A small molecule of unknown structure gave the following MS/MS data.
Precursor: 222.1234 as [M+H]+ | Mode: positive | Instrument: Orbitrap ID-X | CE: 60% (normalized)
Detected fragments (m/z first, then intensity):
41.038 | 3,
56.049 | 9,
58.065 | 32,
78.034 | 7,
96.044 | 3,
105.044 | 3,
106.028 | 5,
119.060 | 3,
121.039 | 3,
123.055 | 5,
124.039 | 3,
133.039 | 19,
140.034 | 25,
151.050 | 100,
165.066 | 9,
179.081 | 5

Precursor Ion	C11H16N3O2+
Formula	C11H15N3O2
Rdbe	6
Smiles	O=C(O)c1ccc(N2CCCNCC2)nc1
